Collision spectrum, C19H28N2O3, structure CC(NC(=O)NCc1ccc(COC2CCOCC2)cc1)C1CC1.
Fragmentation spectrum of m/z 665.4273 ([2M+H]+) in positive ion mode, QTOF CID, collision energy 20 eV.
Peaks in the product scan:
333.218:100 231.150:22 265.155:2 163.087:2
CCS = 272.4
